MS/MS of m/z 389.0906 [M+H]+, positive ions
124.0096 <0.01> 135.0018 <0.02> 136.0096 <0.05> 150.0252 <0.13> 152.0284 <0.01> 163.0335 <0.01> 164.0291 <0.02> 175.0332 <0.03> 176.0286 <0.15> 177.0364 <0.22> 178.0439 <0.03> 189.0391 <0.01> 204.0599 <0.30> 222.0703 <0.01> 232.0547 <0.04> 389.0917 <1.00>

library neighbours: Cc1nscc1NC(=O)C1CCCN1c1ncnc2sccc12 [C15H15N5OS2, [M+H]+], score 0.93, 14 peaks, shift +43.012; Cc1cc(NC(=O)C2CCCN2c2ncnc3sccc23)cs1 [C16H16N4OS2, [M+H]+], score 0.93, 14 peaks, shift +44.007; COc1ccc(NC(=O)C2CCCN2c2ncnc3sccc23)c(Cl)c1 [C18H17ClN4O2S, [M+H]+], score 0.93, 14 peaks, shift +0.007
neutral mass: 388.0828
candidate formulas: C18H17FN4OS2 (+1.4 ppm), C25H12N2O3 (-3.8 ppm), C16H17FO10 (+7.1 ppm), C15H18F5O4P (-7.6 ppm), C11H18ClFN4O8 (+9.3 ppm); 190 CHNOPSFCl formulas within 10 ppm
formula: C18H17FN4OS2
groups: amide; thioether; benzene ring; pyrrolidine; thiophene; pyrimidine; aryl fluoride
smiles: CSc1ccc(NC(=O)C2CCCN2c2ncnc3sccc23)cc1F
instrument: Bruker timsTOF Pro 2
collision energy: 20/40/60 eV combined
ccs: 195.6
